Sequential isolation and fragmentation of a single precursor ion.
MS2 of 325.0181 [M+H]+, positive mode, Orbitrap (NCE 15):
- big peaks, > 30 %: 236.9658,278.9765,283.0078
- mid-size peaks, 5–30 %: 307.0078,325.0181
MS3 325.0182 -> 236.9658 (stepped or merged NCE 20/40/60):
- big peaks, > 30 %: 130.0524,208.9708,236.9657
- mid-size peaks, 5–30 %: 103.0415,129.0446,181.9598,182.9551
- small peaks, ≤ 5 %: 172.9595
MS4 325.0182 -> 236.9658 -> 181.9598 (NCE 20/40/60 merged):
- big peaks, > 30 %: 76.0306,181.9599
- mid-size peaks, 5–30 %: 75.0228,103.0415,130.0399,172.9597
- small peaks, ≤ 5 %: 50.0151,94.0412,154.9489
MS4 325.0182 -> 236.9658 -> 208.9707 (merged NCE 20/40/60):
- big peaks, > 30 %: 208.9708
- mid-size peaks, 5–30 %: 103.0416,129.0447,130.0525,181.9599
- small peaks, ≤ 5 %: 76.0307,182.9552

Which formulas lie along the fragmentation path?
C13H14BrN2O3+ -(C4H8O2)-> C9H6BrN2O+ -(C2HNO)-> C7H5BrN+
C13H14BrN2O3+ -(C4H8O2)-> C9H6BrN2O+ -(CO)-> C8H6BrN2+
Neutral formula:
C13H13BrN2O3
Resolved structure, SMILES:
Brc1ccc2[nH]c(C(=O)OCC)c(NC(C)=O)c2c1
State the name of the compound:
ethyl 3-(acetylamino)-5-bromo-1H-indole-2-carboxylate
